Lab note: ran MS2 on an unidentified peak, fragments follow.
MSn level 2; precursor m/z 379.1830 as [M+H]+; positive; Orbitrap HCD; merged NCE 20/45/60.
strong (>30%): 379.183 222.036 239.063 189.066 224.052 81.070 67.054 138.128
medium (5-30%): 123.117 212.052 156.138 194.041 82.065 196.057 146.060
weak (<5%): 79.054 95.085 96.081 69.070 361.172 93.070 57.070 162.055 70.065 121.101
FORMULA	C20H24F2N2O3
RDBE	9
CLASS	Quinoline carboxamides
GROUPS	amide; alcohol; benzene ring; pyridine
NAME	HPGDS inhibitor 2
SMILES	CC(C)(O)C1CCC(NC(=O)c2cnc3cc(OC(F)F)ccc3c2)CC1
